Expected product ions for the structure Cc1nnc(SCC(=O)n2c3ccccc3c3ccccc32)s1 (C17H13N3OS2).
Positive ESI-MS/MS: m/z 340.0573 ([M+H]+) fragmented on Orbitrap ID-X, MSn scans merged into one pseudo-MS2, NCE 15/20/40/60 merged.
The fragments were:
up to 5%: m/z 57.9745 132.9888
5 to 30%: m/z 43.0179 97.0396
over 30%: m/z 42.0338 69.0446 172.9839
